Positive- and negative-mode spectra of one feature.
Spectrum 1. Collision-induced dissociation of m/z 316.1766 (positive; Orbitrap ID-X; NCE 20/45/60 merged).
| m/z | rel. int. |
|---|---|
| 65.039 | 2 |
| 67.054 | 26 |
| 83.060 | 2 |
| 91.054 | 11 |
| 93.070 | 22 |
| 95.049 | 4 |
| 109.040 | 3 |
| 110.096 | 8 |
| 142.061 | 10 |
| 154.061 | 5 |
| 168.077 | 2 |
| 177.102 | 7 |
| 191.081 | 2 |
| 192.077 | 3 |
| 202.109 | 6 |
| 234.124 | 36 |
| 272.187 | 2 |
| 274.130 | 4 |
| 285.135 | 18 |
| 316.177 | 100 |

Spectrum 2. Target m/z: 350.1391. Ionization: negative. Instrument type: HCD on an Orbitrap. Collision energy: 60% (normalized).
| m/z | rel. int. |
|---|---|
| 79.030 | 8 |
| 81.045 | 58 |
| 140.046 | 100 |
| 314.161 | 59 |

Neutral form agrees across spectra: 315.1693 from 316.1766 as [M+H]+, 315.1697 from 350.1391 as [M+Cl]-.
Proposed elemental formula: C16H21N5O2. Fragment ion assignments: from the [M+H]+ precursor, 285.135 C15H17N4O2+; 234.124 C12H16N3O2+; 93.070 C7H9+; 91.054 C7H7+; 67.054 C5H7+. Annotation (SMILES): Cc1cnn(C2CC3CCC(C2)N3c2cc(=O)n(C)c(=O)[nH]2)c1.
